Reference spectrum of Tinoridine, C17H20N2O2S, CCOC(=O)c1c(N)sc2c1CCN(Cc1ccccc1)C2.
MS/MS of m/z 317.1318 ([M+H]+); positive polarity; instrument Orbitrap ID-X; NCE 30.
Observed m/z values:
91.054 67 C7H7+
120.080 90 C8H10N+
152.016 2 C7H6NOS+
170.027 21 C7H8NO2S+
198.058 100 C9H12NO2S+
